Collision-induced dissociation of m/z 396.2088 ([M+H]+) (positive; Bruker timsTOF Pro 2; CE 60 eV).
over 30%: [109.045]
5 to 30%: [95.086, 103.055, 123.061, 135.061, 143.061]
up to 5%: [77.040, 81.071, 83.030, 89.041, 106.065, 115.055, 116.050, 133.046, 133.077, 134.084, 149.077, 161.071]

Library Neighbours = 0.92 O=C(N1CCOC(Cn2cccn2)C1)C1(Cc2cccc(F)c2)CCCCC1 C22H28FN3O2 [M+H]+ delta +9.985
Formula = C23H26FN3O2
Precursor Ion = C23H27FN3O2+
Fragments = 143.061 C9H7N2+, 135.061 C9H8F+, 123.061 C8H8F+, 109.045 C7H6F+, 95.086 C7H11+
Smiles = NC(=O)N1CCc2ccc(NC(=O)C3(Cc4cccc(F)c4)CCCCC3)cc21
